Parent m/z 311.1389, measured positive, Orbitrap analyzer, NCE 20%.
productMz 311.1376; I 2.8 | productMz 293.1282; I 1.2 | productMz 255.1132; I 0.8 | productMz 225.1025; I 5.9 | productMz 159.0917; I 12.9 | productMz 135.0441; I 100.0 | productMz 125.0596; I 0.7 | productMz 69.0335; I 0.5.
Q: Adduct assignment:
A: [M+H]+
Q: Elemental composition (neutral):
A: C18H18N2O3
Q: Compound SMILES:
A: COc1cccc(C(=O)N2CC(C)C(=O)Nc3ccccc32)c1
